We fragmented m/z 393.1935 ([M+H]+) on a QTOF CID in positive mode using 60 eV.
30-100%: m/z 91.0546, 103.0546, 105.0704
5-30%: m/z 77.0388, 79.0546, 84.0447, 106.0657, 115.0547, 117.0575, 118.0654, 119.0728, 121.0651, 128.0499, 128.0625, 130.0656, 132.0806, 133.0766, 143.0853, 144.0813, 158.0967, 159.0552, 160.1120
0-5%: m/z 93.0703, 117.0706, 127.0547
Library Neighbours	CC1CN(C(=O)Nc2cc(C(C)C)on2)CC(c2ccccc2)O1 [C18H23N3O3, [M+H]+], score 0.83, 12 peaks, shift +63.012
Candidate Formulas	C15H29F4N2O3P (+2.6 ppm), C22H24N4O3 (+3.5 ppm), C12H28N10OS2 (-6.8 ppm), C14H31ClF2N4O2S (+9.7 ppm); 89 CHNOPSFCl formulas within 10 ppm
Formula	C22H24N4O3
Fragments	130.0656 C9H8N+, 118.0654 C8H8N+, 105.0704 C8H9+, 103.0546 C8H7+, 91.0546 C7H7+
Diagnostic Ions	91.0546 = benzyl/tropylium, 77.0388 = phenyl
Rdbe	13
Name	N-[(3-benzyl-1,2,4-oxadiazol-5-yl)methyl]-2-methyl-6-phenylmorpholine-4-carboxamide
Smiles	CC1CN(C(=O)NCc2nc(Cc3ccccc3)no2)CC(c2ccccc2)O1
